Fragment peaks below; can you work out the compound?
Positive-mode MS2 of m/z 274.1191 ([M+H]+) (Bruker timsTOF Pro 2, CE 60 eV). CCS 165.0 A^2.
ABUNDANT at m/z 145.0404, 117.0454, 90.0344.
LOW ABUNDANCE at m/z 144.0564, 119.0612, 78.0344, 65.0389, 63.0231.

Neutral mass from [M+H]+: 274.1191 - 1.0073 = 273.1118 Da.
Of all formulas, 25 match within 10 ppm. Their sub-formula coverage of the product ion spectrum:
C14H15N3O3 +1.8 ppm, 100%
C11H16FN3O4 -2.4 ppm, 100%
C12H20NO4P -4.3 ppm, 100%
C10H19F3NO2P +4.7 ppm, 98%
C12H12FN7 -7.3 ppm, 75%
Tie-break: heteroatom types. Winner C14H15N3O3 (+1.8 ppm, RDBE 9); runner-up C11H16FN3O4 needs more element kinds.
Explaining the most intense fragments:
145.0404 C8H5N2O+, loss of C6H11NO2
144.0564 C8H6N3+, loss of C6H10O3
117.0454 C7H5N2+, loss of C7H11NO3
90.0344 C6H4N+, loss of C8H12N2O3
65.0389 C5H5+, loss of C9H11N3O3
Substructure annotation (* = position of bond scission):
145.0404 *C(=O)c1cn2ccccc2n1
117.0454 *c1cn2ccccc2n1
65.0389 *C1(*)CCCC1
Record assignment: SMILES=O=C(NC1(C(=O)O)CCCC1)c1cn2ccccc2n1; formula=C14H15N3O3
